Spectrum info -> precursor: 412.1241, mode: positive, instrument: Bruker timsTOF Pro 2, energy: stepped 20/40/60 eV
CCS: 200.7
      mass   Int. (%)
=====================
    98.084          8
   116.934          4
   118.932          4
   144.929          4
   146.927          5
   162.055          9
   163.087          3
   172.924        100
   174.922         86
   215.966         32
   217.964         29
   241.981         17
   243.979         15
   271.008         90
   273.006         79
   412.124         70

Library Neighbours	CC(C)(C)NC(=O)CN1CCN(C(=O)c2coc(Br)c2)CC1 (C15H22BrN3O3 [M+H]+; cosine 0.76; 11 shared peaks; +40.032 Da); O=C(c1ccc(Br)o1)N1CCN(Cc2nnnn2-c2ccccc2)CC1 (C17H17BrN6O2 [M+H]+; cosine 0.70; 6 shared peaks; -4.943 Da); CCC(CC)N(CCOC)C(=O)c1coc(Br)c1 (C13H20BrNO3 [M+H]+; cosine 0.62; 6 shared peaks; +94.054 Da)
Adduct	[M+H]+
Formula	C18H26BrN3O3
Fragments	271.008 C10H12BrN2O2+; 241.981 C9H9BrNO2+; 215.966 C7H7BrNO2+; 172.924 C5H2BrO2+; 162.055 C9H8NO2+
Smiles	CC1CC(C)CN(C(=O)CN2CCN(C(=O)c3coc(Br)c3)CC2)C1
